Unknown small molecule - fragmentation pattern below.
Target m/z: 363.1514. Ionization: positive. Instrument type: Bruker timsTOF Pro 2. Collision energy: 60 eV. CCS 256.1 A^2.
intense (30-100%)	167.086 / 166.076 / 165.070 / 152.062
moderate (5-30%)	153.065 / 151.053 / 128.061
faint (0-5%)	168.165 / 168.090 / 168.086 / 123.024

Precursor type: [M+H]+. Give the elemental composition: C22H19FN2O2. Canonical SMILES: O=C(CNC(=O)c1ccc(F)cc1)NC(c1ccccc1)c1ccccc1.
